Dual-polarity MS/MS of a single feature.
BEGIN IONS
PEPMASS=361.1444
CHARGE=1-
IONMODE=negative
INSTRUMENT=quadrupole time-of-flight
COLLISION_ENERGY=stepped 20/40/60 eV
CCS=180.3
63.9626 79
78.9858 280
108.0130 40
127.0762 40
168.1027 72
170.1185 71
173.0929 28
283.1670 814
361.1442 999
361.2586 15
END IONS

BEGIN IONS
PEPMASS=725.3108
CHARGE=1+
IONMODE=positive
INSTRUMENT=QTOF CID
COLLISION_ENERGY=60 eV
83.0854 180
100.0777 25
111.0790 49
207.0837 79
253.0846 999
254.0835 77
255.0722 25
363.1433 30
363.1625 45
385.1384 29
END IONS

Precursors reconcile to 362.1517 from 361.1444 as [M-H]-; 362.1518 from 725.3108 as [2M+H]+.
Question: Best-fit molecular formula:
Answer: C15H26N2O6S
Question: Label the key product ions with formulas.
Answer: from the [M-H]- precursor, 283.1670 C14H23N2O4-, 170.1185 C9H16NO2-, 168.1027 C9H14NO2-, 78.9858 CH3O2S-, 63.9626 O2S-
Question: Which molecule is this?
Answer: 2-{N-[(4-cyclohexanecarbonylmorpholin-2-yl)methyl]methanesulfonamido}acetic acid
Question: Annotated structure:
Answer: CS(=O)(=O)N(CC(=O)O)CC1CN(C(=O)C2CCCCC2)CCO1
